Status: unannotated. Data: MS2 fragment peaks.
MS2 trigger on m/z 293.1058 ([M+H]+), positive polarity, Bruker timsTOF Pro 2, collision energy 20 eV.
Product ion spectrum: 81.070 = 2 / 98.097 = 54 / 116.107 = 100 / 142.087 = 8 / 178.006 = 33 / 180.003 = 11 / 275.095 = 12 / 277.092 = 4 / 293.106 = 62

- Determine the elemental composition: C15H17ClN2O2
- Which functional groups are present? amide, alcohol, benzene ring, indole, piperidine, aryl chloride
- Translate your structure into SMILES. CC1CCC(O)CN1C(=O)c1[nH]c2ccccc2c1Cl
